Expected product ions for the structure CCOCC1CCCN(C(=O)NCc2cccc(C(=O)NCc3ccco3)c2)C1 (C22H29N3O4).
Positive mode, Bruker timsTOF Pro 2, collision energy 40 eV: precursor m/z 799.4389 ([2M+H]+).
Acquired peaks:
```text
400.224 100
354.183 28
170.119 19
144.139 14
81.034 13
318.181 9
272.141 9
126.092 5
224.163 5
274.155 3
332.198 2
```
Ion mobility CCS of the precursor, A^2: 276.1
